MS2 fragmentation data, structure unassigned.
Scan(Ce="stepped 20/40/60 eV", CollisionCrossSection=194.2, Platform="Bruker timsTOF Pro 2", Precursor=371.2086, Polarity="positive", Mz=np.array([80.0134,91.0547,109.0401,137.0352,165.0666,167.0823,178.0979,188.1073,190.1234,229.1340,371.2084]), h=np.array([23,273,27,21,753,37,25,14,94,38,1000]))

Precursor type [M+H]+; M(neutral) = 371.2086 - 1.0073 = 370.2013 Da.
Considering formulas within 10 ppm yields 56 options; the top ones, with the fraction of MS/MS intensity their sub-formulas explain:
C13H26N10OS +0.4 ppm, 100%
C20H26N4O3 +2.2 ppm, 100%
C14H27N8O2P +5.0 ppm, 100%
C13H23FN10O2 +6.4 ppm, 100%
Rather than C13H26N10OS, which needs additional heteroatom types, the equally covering C20H26N4O3 is selected (+2.2 ppm, RDBE 10).
Main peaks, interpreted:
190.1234 C12H16NO+, loss of C8H11N3O2
167.0823 C8H11N2O2+, loss of C12H16N2O
165.0666 C8H9N2O2+, loss of C12H18N2O
91.0547 C7H7+, loss of C13H20N4O3; benzyl/tropylium
Structure: Cc1c(C(=O)NCC2CN(Cc3ccccc3)CCO2)nn2c1OCCC2 (C20H26N4O3).
No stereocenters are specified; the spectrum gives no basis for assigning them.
